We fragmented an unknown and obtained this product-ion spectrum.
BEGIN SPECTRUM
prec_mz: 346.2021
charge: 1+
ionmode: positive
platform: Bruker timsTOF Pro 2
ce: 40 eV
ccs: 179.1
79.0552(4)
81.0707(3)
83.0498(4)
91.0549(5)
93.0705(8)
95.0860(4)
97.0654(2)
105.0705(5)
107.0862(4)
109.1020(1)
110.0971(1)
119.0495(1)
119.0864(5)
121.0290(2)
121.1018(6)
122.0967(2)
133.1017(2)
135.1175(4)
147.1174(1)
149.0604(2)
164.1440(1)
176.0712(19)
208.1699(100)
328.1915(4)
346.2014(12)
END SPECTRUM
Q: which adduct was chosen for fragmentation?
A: [M+H]+
Q: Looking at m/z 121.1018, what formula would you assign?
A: C9H13+
Q: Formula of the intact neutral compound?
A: C20H27NO4
Q: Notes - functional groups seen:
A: carboxylic acid; tertiary amine; benzene ring; pyrrolidine
Q: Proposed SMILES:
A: O=C(O)c1ccccc1OCCN1CC2(CCOCC2)C2CCCC21
